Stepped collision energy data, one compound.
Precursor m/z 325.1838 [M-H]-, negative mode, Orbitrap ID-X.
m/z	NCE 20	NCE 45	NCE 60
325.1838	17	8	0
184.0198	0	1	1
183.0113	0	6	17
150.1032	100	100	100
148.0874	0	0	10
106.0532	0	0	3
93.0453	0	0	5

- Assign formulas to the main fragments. 150.1032 C8H12N3-
- What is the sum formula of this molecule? C16H24F2N4O
- Inferred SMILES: O=C(NCC1CCCCC1(F)F)N1CCC(c2cnc[nH]2)CC1
